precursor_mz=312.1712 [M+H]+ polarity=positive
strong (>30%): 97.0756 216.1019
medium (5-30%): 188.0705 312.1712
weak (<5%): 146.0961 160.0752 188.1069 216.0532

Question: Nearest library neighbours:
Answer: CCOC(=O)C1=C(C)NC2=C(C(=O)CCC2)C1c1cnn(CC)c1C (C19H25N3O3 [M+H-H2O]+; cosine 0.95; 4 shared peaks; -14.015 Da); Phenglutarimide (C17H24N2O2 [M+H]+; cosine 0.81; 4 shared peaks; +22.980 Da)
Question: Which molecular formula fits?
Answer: C18H21N3O2
Question: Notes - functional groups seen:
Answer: imide, benzene ring, pyrazole
Question: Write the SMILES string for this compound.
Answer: CCc1ccc(N2C(=O)CC(Cn3nc(C)cc3C)C2=O)cc1
Question: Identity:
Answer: 3-[(3,5-dimethylpyrazol-1-yl)methyl]-1-(4-ethylphenyl)pyrrolidine-2,5-dione
Question: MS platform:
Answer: Orbitrap ID-X
Question: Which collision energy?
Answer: NCE 30
